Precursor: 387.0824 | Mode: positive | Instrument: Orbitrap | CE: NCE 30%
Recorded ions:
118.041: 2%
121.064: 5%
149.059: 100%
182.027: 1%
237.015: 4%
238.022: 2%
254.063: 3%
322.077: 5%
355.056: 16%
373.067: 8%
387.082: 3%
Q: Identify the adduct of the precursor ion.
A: [M+H]+
Q: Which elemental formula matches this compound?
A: C19H18N2O3S2
Q: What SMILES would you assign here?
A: COC(=O)c1ccc(CSc2nc3sc4c(c3c(=O)n2C)CCC4)cc1
